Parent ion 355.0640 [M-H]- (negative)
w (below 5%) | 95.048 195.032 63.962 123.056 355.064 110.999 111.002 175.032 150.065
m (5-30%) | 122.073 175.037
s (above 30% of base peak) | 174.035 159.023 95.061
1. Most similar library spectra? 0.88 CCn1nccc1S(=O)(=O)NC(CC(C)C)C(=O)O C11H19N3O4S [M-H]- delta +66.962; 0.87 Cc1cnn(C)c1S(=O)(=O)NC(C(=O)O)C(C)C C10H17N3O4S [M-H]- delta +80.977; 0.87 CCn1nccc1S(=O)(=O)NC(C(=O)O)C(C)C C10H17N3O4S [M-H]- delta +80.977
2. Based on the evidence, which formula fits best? C14H17ClN4O3S
3. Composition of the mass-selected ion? C14H16ClN4O3S-
4. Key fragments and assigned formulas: 159.023 C5H7N2O2S-; 95.061 C5H7N2-
5. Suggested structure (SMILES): Cc1nc(S(=O)(=O)NCC(=O)NCc2ccc(Cl)cc2)cn1C
6. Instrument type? Bruker timsTOF Pro 2
7. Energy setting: 40 eV
8. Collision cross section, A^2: 183.7
